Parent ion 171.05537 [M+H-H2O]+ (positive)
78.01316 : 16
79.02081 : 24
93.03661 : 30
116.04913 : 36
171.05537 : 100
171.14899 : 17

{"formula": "C10H8N2O2", "smiles": "O=C(O)c1ccn(-c2ccccc2)n1", "instrument": "Orbitrap ID-X", "collision_energy": "NCE 20%"}
